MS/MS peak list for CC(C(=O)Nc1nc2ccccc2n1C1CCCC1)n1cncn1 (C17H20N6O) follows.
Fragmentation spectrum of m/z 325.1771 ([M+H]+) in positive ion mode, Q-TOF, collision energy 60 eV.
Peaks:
BIG PEAKS, >30%	119.0607 [C7H7N2+] 160.0872 [C9H10N3+]
MID-SIZE PEAKS, 5-30%	92.0499 118.0529 [C7H6N2+] 133.0764 134.0719 [C7H8N3+]
SMALL PEAKS, <5%	107.0611 133.0637 143.0609 [C9H7N2+] 160.0509 [C8H6N3O+]
Ion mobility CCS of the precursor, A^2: 176.9
